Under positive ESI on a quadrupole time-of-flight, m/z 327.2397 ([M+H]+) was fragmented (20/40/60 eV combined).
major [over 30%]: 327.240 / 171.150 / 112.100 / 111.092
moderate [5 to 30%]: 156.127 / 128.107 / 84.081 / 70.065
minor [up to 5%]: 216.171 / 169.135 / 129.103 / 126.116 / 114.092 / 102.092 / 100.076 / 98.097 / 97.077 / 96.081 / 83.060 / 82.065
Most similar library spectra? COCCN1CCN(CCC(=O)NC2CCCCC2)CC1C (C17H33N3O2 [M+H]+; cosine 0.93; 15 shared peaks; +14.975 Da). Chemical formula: C16H30N4O3. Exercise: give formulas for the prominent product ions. 171.150 C9H19N2O+, 156.127 C8H16N2O+, 112.100 C6H12N2+, 111.092 C6H11N2+, 84.081 C5H10N+. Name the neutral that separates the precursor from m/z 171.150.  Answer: C7H12N2O2. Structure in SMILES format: COCCN1CCN(CC(=O)NC2CCCCNC2=O)CC1C. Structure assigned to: 2-[4-(2-methoxyethyl)-3-methylpiperazin-1-yl]-N-(2-oxoazepan-3-yl)acetamide.
